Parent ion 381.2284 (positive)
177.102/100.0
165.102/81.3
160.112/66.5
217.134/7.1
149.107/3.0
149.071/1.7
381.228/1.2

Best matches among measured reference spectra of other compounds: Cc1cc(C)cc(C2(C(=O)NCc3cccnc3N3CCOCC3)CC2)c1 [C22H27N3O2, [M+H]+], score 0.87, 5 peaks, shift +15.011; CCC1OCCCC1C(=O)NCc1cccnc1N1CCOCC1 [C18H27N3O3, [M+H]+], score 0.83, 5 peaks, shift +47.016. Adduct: [M+H]+. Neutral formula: C22H28N4O2. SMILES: C1CC1(C(=O)NCc1cccnc1N1CCOCC1)c1ccc(N(C)C)cc1. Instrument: Orbitrap ID-X. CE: NCE 30%.
